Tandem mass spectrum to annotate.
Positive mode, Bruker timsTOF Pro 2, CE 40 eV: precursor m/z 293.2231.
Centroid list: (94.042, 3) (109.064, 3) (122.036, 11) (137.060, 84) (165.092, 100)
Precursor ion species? [M+H]+
Elemental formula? C17H28N2O2
Putative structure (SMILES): CCOc1cc(CNCC2CCCN(C)C2)ccc1OC
